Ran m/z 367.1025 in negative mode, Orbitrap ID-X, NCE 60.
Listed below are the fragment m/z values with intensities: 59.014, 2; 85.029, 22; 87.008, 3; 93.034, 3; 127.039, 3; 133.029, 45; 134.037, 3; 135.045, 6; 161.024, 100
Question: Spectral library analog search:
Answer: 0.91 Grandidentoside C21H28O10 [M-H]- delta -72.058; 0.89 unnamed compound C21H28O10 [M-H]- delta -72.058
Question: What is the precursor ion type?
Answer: [M-H]-
Question: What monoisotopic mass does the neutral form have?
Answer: 368.1107
Question: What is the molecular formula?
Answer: C17H20O9
Question: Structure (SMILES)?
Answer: COC(=O)C1(O)CC(O)C(O)C(OC(=O)C=Cc2ccc(O)c(O)c2)C1
Question: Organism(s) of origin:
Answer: Sinoadina racemosa, Chimarrhis turbinata, Centaurea bracteata, Viburnum dilatatum and 14 more
